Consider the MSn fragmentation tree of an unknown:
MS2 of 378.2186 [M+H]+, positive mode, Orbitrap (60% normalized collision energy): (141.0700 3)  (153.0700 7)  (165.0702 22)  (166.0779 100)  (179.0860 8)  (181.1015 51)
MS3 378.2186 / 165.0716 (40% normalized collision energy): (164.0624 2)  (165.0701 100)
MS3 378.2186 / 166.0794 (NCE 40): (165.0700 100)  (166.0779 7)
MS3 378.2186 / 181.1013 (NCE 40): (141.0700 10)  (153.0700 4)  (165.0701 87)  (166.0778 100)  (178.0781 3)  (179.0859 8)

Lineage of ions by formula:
C23H28N3O2+, minus C9H15N3O2 gives C14H13+
Question: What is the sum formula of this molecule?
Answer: C23H27N3O2
Question: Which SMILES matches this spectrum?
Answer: COc1nc(OCc2cccc(-c3ccccc3)c2C)ccc1CNCCN
